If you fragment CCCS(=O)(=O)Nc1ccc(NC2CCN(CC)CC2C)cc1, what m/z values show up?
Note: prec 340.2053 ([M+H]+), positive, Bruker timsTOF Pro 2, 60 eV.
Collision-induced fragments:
82.066 3
84.081 8
98.097 5
112.113 100
126.128 11
CCS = 190.5
